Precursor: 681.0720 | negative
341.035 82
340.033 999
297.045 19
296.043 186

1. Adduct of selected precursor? [2M-H]-
2. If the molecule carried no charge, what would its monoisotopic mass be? 341.0392
3. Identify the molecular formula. C14H15NO5S2
4. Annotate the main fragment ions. 296.043 C13H14NO3S2-
5. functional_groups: carboxylic acid, amide, sulfone, benzene ring, thiophene
6. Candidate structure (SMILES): CC(C)(C(=O)Nc1ccc2sc(C(=O)O)cc2c1)S(C)(=O)=O
7. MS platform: Bruker timsTOF Pro 2
8. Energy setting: 20 eV
9. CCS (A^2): 251.5
